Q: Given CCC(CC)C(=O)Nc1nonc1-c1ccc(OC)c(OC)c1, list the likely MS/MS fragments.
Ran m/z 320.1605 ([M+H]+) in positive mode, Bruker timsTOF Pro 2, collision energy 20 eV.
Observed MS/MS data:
data:
  163.064: 38
  180.066: 4
  191.108: 3
  192.089: 3
  193.074: 8
  204.077: 3  # C10H10N3O2+
  205.061: 6  # C10H9N2O3+
  222.088: 21  # C10H12N3O3+
  261.125: 15
  275.140: 10
  290.163: 100
  320.161: 13  # C16H22N3O4+
